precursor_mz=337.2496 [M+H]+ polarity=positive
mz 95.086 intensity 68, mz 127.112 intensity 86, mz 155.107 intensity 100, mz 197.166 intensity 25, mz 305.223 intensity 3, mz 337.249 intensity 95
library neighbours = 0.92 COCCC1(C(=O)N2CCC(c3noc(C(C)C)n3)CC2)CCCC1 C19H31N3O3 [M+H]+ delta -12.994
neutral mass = 336.2413
formula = C19H32N2O3
smiles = COCCC1(C(=O)N2CCCC(C(=O)N3CCCC3)C2)CCCC1
instrument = Bruker timsTOF Pro 2
collision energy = 20 eV
ccs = 177.3
